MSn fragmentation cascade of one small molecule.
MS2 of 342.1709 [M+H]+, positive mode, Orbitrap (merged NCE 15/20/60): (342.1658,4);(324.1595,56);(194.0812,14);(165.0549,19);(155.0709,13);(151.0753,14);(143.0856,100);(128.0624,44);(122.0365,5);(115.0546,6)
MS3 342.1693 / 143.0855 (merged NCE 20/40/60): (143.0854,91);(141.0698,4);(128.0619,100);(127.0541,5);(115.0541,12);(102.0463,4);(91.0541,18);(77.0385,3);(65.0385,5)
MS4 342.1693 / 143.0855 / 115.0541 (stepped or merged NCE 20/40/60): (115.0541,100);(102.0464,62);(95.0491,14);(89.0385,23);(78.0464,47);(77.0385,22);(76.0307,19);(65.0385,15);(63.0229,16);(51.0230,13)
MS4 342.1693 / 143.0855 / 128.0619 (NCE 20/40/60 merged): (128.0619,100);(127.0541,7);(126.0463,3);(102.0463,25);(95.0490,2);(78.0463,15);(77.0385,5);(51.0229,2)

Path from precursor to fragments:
C20H24NO4+, minus C9H13NO4 gives C11H11+, minus C2H4 gives C9H7+
C20H24NO4+, minus C9H13NO4 gives C11H11+, minus CH3 gives C10H8+
Q: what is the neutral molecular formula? C20H23NO4. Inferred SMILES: COc1cc(OC)cc(C(=O)NCC2(O)CCc3ccccc3C2)c1.
